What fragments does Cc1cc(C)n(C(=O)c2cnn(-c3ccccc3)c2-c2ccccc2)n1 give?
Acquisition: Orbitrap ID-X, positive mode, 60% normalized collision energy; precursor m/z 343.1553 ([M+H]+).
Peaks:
masses = np.array([247.0865,116.0493,219.0918,180.0808,218.0839,165.0699,97.0759,95.0490,229.0761,89.0385,220.0757,162.0549,134.0599,192.0806,105.0446,144.0443,104.0493,202.0652,91.0541])
heights = np.array([100,38,19,19,16,13,13,8,8,7,5,5,4,4,3,3,3,3,3])
label = ["C16H11N2O+","","C15H11N2+","","C15H10N2+","","C5H9N2+","","C16H9N2+","","","","","","C6H5N2+","","","C15H8N+",""]
